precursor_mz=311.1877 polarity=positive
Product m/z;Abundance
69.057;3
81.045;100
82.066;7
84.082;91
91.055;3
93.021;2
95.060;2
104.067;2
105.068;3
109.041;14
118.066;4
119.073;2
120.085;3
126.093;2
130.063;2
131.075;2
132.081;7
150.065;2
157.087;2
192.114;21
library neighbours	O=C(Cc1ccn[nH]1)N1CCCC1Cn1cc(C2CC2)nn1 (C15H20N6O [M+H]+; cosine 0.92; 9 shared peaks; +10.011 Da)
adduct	[M+H]+
neutral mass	310.1794
candidate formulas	C18H22N4O (+3.4 ppm), C12H24F2N4O3 (-3.9 ppm), C18H30S2 (+4.9 ppm), C17H26O5 (+7.7 ppm); 22 CHNOPSFCl formulas within 10 ppm
formula	C18H22N4O
precursor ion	C18H23N4O+
diagnostic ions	91.055 = benzyl/tropylium
smiles	O=C(Cc1ccn[nH]1)N1CCCC1CN1CCc2ccccc21
instrument	Bruker timsTOF Pro 2
collision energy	60 eV
ccs	171.9
